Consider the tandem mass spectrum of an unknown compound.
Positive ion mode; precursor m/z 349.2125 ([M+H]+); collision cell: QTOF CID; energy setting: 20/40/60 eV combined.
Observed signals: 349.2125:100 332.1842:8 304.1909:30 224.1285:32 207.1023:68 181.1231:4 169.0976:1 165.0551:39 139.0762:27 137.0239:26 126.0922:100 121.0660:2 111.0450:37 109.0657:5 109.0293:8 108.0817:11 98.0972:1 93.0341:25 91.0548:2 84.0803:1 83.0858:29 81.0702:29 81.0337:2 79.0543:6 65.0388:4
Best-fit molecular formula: C19H28N2O4. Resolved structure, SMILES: CCCOc1ccc(C(=O)NC2CCC(C(N)=O)CC2)cc1OCC.
